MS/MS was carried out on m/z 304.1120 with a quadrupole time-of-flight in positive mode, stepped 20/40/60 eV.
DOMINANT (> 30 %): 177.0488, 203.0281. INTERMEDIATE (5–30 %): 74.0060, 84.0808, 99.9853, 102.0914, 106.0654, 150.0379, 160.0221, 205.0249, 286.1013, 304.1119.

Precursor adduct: [M+H]+. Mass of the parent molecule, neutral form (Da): 303.1041. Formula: C15H17N3O2S. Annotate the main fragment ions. 286.1013 C15H16N3OS+; 203.0281 C10H7N2OS+; 177.0488 C9H9N2S+; 102.0914 C5H12NO+; 84.0808 C5H10N+. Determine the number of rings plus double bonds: 9. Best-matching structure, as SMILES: O=C(NCC(O)C1CC1)Nc1cc(-c2ccccc2)ns1.
